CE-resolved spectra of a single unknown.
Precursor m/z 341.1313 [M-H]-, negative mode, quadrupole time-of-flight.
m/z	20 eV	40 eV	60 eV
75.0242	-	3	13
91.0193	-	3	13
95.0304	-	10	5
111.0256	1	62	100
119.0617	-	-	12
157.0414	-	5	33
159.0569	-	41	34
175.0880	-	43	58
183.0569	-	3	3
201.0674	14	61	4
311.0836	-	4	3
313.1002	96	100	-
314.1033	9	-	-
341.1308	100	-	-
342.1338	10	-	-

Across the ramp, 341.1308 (C19H18FN2O3-) is the base peak at the low end and 111.0256 (C6H4FO-) at the high end.
fragments: 313.1002 C17H14FN2O3-, 201.0674 C11H9N2O2-, 175.0880 C10H11N2O-, 159.0569 C9H7N2O-, 119.0617 C7H7N2-, 111.0256 C6H4FO-, 95.0304 C6H4F-, 91.0193 C6H3O-
formula: C19H19FN2O3
smiles: CCOc1c(F)cccc1C(=O)Nc1ccc2c(c1)CCCC(=O)N2
name: 2-ethoxy-3-fluoro-N-(2-oxo-2,3,4,5-tetrahydro-1H-1-benzazepin-7-yl)benzamide
